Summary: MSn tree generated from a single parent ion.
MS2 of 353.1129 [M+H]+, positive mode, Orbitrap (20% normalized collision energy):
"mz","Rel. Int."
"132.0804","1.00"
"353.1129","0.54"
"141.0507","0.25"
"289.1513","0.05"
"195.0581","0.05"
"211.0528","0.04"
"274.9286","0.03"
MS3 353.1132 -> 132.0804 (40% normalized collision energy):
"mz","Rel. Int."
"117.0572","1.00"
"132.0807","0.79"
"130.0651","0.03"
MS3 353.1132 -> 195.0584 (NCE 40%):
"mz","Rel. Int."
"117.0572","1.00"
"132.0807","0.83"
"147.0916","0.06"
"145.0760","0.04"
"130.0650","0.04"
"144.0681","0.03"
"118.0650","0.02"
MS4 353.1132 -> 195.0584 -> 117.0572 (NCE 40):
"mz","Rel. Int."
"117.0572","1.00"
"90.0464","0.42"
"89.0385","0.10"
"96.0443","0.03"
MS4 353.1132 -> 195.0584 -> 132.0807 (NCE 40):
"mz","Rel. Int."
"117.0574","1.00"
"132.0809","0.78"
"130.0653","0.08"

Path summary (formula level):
C17H19F2N2O2S+ -(C8H9F2NO2S)-> C9H10N+
C17H19F2N2O2S+ -(C8H8F2O)-> C9H11N2OS+ -(CH4NOS)-> C8H7N+
C17H19F2N2O2S+ -(C8H8F2O)-> C9H11N2OS+ -(HNOS)-> C9H10N+
{"formula": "C17H18F2N2O2S", "smiles": "c1ccnc(C2(CNS(=O)(=O)Cc3ccc(C(F)F)cc3)CC2)c1", "name": "1-[4-(difluoromethyl)phenyl]-N-{[1-(pyridin-2-yl)cyclopropyl]methyl}methanesulfonamide"}
